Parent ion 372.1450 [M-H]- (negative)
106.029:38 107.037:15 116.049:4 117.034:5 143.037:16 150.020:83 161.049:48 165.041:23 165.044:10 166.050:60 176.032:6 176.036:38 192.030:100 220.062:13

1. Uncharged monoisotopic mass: 373.1525
2. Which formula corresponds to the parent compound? C20H23NO6
3. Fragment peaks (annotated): 192.030 C9H6NO4-, 176.036 C9H6NO3-, 166.050 C8H8NO3-, 161.049 C9H7NO2-, 106.029 C6H4NO-
4. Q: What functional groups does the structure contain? carboxylic acid; ester; amide; methoxy; benzene ring
5. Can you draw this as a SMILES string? COC(=O)c1ccc(OC(C)C)c(NC(=O)C2C3C=CC(C3)C2C(=O)O)c1
6. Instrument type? Bruker timsTOF Pro 2
7. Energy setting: 60 eV
8. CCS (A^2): 191.7
